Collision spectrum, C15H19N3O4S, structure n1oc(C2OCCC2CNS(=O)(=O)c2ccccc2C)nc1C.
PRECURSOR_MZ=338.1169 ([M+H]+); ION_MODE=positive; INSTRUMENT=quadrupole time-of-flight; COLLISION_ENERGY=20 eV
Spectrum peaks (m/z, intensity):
71.050:35 (C4H7O+)
83.049:23 (C5H7O+)
91.055:89 (C7H7+)
110.061:24
137.072:45 (C7H9N2O+)
139.022:89 (C7H7OS+)
155.017:284 (C7H7O2S+)
155.083:66 (C7H11N2O2+)
167.082:245 (C8H11N2O2+)
184.044:965 (C8H10NO2S+)
186.041:56
254.085:90 (C12H16NO3S+)
282.080:429
284.077:35
338.118:1000 (C15H20N3O4S+)
